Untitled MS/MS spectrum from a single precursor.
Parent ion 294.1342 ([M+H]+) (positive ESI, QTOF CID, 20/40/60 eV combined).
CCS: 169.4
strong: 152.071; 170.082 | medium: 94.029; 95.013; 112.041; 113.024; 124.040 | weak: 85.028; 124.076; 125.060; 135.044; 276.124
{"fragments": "170.082 C8H12NO3+, 152.071 C8H10NO2+, 124.040 C6H6NO2+, 113.024 C5H5O3+, 112.041 C5H6NO2+, 95.013 C5H3O2+, 94.029 C5H4NO+", "formula": "C15H19NO5", "rdbe": "7", "smiles": "COc1cccc(OC(C)CNC(=O)C2CC2C(=O)O)c1"}
